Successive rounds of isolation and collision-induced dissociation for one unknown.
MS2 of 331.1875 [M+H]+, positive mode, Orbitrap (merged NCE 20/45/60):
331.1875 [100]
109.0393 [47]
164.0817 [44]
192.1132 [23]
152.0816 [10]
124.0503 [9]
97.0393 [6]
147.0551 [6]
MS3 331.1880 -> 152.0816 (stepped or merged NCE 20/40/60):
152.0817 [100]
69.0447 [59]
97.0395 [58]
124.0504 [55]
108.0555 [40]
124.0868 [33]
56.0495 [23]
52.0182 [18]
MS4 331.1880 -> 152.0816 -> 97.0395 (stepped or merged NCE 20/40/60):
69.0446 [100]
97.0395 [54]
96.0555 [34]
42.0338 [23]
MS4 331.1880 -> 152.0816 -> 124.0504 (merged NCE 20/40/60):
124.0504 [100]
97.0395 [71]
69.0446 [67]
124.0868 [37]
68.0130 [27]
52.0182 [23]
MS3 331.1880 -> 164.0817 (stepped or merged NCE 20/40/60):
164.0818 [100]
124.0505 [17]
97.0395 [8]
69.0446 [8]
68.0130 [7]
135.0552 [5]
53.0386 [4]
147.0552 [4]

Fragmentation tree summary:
C16H23N6O2+ -(C9H13N3O)-> C7H10N3O+ -(C3H5N)-> C4H5N2O+
C16H23N6O2+ -(C9H13N3O)-> C7H10N3O+ -(C2H4)-> C5H6N3O+
C16H23N6O2+ -(C8H13N3O)-> C8H10N3O+
Formula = C16H22N6O2
Smiles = CCOc1nccnc1N1CCC(N(C)C(=O)c2ccnn2C)C1
Name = N~5~-[1-(3-ETHOXY-2-PYRAZINYL)TETRAHYDRO-1H-PYRROL-3-YL]-N~5~,1-DIMETHYL-1H-PYRAZOLE-5-CARBOXAMIDE
